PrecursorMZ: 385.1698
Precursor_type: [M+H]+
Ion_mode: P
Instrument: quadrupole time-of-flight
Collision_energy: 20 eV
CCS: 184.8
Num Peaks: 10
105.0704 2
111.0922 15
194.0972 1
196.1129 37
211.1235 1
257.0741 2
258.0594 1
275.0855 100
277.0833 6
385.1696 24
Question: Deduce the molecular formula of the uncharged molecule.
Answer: C20H24N4O2S
Question: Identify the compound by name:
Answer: 1,3,5-trimethyl-N-[2-(4-methylphenyl)-1-(pyridin-2-yl)ethyl]-1H-pyrazole-4-sulfonamide
Question: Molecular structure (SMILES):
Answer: Cc1ccc(CC(NS(=O)(=O)c2c(C)nn(C)c2C)c2ccccn2)cc1
